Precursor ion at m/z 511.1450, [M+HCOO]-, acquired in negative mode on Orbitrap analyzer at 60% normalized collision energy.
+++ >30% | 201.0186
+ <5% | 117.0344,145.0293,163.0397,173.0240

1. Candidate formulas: C17H26F4O10 (+1.3 ppm), C22H26O11 (-1.5 ppm), C24H20F2N4O4 (+3.3 ppm), C11H29Cl2N10O4P (-4.3 ppm), C21H24ClF5N2O2 (+4.6 ppm); 164 CHNOPSFCl formulas within 5 ppm
2. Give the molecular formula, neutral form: C22H26O11
3. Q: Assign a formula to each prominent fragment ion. 201.0186 C11H5O4-
4. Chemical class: Coumarins and derivatives / Furanocoumarins
5. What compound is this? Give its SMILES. CC(C)(OC1OC(CO)C(O)C(O)C1O)C(O)COc1c2ccoc2cc2oc(=O)ccc12
